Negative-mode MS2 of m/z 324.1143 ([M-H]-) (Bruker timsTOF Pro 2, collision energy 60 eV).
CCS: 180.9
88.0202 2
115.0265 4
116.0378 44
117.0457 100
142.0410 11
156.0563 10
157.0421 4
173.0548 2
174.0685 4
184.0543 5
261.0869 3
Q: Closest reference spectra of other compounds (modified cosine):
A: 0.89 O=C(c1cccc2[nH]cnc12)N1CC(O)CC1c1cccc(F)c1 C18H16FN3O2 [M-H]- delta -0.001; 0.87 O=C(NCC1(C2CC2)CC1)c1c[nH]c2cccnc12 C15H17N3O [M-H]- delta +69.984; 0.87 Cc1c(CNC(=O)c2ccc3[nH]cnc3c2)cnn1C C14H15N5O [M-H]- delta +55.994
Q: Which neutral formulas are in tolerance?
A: C14H25Cl2NO3 (+1.3 ppm), C8H14F3N9O2 (-2.1 ppm), C18H16FN3O2 (-3.3 ppm); 46 CHNOPSFCl formulas within 10 ppm
Q: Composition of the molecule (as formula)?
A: C18H16FN3O2
Q: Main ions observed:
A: 156.0563 C9H6N3-, 142.0410 C8H4N3-, 117.0457 C7H5N2-, 116.0378 C7H4N2-
Q: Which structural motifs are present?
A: amide, alcohol, benzene ring, pyrrolidine, imidazole, aryl fluoride
Q: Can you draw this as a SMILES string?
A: O=C(c1cccc2[nH]cnc12)N1CC(O)CC1c1ccc(F)cc1
